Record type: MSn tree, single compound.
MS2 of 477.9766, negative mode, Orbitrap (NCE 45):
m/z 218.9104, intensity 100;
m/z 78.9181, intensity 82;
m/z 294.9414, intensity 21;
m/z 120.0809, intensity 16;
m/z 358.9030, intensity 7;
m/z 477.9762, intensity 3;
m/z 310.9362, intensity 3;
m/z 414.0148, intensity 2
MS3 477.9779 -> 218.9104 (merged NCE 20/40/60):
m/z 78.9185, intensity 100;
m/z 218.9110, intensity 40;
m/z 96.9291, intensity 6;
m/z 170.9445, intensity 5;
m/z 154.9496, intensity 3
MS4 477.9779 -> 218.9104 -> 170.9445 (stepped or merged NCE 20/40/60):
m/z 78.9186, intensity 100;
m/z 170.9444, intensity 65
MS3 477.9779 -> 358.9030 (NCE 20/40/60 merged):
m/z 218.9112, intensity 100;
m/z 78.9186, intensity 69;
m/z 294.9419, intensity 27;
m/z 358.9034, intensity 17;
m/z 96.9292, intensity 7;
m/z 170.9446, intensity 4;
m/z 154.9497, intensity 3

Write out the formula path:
C20H17BrNO4S2- -(C14H13NO2S)-> C6H4BrO2S- -(OS)-> C6H4BrO-
1. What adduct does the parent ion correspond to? [M-H]-
2. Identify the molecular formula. C20H18BrNO4S2
3. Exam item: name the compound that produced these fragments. 3-[(4-bromophenyl)sulfonyl]-N-(2,4-dimethylphenyl)benzenesulfonamide
4. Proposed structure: Brc1ccc(S(=O)(=O)c2cccc(S(=O)(=O)Nc3ccc(C)cc3C)c2)cc1
